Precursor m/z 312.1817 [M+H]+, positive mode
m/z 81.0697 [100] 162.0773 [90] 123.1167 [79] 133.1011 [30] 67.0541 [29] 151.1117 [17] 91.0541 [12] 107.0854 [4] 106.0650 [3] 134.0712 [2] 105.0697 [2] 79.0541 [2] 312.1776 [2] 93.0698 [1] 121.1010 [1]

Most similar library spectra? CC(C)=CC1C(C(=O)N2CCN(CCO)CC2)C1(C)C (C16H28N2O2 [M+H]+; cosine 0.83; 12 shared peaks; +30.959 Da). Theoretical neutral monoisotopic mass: 311.1746. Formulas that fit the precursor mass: C17H21N5O (-0.6 ppm), C17H29NS2 (+0.9 ppm), C9H23ClFN9 (-1.5 ppm), C14H30FNOS2 (-2.8 ppm), C14H22FN5O2 (-4.3 ppm); 10 CHNOPSFCl formulas within 5 ppm. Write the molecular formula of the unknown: C17H21N5O. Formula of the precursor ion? C17H22N5O+. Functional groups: amide, benzene ring. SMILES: O=C(Nc1ccccc1-c1nn[nH]n1)C1CCC(C2CC2)CC1. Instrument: Orbitrap ID-X. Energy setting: 20% (normalized).
